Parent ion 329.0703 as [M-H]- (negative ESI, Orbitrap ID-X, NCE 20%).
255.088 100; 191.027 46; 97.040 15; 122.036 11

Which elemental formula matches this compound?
C15H14N4O3S
Can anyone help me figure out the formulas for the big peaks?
191.027 C9H7N2OS-; 97.040 C4H5N2O-
Proposed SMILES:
o1nc(NC(=O)CSc2nnc(-c3ccccc3C)o2)cc1C
